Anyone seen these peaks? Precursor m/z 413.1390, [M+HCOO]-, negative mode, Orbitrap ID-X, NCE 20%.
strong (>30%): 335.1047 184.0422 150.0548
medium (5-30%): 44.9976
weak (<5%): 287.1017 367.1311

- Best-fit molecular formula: C17H24N2O5S
- Translate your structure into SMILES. COC(=O)C(CCSC)NC(=O)CCNC(=O)c1cccc(OC)c1
- What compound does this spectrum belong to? methyl N-((3-methoxyphenyl)carbonyl)-beta-alanylmethioninate
